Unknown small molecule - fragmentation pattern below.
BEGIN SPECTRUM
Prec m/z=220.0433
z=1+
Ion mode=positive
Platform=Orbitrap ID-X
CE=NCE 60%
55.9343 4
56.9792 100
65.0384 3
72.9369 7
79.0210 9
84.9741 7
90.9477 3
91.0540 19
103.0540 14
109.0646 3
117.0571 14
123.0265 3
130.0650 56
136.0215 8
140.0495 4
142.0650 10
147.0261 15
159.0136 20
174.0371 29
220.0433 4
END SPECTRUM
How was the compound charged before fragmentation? [M+H]+
Molecular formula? C11H9NO2S
Propose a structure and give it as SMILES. OC(=O)c1csc(-c2ccc(C)cc2)n1
